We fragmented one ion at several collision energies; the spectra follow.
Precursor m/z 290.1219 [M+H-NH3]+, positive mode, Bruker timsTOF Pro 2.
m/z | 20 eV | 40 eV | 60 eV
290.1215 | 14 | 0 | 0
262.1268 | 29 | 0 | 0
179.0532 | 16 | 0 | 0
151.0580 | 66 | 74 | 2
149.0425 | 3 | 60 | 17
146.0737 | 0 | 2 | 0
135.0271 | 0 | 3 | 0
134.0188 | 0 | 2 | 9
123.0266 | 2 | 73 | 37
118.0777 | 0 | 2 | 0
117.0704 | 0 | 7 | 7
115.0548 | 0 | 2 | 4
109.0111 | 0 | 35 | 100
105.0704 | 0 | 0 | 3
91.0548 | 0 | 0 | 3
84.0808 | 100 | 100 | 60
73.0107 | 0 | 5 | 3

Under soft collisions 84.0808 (C5H10N+) leads; under hard collisions 109.0111 (C6H5S+) leads.
Q: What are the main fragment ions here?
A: 262.1268 C15H20NOS+, 179.0532 C10H11OS+, 151.0580 C9H11S+, 149.0425 C9H9S+, 123.0266 C7H7S+, 109.0111 C6H5S+, 84.0808 C5H10N+
Q: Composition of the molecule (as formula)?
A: C16H22N2O2S
Q: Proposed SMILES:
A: CC(CSc1ccccc1)C(=O)N1CCCCC1C(N)=O
Q: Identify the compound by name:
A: 1-[2-methyl-3-(phenylsulfanyl)propanoyl]piperidine-2-carboxamide
